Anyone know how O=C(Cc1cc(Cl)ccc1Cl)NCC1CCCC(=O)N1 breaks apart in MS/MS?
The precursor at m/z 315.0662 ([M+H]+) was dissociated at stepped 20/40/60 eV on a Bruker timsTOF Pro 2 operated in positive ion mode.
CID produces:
strong, >30%: m/z 112.0761 [C6H10NO+], 158.9767 [C7H5Cl2+], 297.0557 [C14H15Cl2N2O+]
medium, 5-30%: m/z 69.0699 [C5H9+], 84.0806 [C5H10N+], 123.0001 [C7H4Cl+], 129.1025 [C6H13N2O+], 315.0662 [C14H17Cl2N2O2+]
CCS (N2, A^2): 172.9
